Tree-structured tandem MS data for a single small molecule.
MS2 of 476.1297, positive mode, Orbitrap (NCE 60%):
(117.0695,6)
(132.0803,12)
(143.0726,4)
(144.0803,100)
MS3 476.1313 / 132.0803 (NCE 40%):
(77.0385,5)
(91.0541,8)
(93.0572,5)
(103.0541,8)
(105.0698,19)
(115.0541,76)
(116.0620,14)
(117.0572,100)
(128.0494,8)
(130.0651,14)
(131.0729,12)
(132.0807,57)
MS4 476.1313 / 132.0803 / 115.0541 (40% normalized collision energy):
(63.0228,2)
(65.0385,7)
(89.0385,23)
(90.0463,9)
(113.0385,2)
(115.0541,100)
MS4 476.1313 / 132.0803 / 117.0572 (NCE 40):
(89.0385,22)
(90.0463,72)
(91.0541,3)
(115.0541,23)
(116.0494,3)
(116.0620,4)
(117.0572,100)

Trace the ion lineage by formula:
C22H26N3O5S2+, minus C13H16N2O5S2 gives C9H10N+, minus H3N gives C9H7+
C22H26N3O5S2+, minus C13H16N2O5S2 gives C9H10N+, minus CH3 gives C8H7N+
Adduct: [M+H]+
Formula: C22H25N3O5S2
Smiles: CC(=O)Nc1ccc(S(=O)(=O)C2CS(=O)(=O)CC2NCCc2c[nH]c3ccccc23)cc1
